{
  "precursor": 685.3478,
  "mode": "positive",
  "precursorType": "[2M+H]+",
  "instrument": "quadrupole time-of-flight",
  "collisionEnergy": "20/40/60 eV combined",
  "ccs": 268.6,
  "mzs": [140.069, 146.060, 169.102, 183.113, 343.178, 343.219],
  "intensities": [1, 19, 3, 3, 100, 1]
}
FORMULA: C18H22N4O3
GROUPS: amide, lactam, methoxy, tertiary amine, nitrile, benzene ring
SMILES: CNC(=O)C1CC(=O)N(C2CN(Cc3ccc(OC)c(C#N)c3)C2)C1
